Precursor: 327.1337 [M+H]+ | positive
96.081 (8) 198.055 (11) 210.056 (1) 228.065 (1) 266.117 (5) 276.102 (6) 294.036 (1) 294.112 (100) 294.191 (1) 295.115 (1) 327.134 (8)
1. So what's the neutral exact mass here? 326.1267
2. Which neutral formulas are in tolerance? C18H18N2O4 (-0.7 ppm), C10H22N4O6S (+1.3 ppm), C13H18F4N2O3 (+3.3 ppm); 27 CHNOPSFCl formulas within 5 ppm
3. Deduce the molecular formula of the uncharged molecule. C18H18N2O4
4. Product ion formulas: 294.112 C18H16NO3+; 198.055 C12H8NO2+; 96.081 C6H10N+
5. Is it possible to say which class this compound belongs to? Isoquinolines and derivatives / Isoquinolones and derivatives
6. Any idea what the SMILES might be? O=C(CCCCCN1C(=O)c2cccc3cccc(c23)C1=O)NO
7. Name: scriptaid
8. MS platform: Orbitrap ID-X
9. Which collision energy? NCE 15
